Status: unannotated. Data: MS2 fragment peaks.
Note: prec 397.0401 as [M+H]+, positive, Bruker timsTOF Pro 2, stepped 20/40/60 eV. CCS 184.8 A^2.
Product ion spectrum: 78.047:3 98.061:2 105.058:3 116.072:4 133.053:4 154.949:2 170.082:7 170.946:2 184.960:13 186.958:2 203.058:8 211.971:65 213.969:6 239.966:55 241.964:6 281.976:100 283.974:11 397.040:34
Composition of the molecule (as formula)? C16H17BrN2O5
Proposed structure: O=C(O)C1CCN(C(=O)CCN2C(=O)COc3cc(Br)ccc32)C1
